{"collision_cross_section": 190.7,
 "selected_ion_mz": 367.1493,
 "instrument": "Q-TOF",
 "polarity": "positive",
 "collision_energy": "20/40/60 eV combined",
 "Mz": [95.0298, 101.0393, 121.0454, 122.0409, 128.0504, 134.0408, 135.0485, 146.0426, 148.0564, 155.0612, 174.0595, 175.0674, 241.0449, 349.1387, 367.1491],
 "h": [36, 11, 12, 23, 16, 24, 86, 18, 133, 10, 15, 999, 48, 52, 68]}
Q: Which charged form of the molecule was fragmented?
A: [M+H]+
Q: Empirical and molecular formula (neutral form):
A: C18H23FN2O3S
Q: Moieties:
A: sulfone; alcohol; benzene ring; pyrazole; aryl fluoride
Q: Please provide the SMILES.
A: O=S(=O)(Cc1ccn(-c2ccc(F)cc2)n1)CC(O)C1CCCCC1
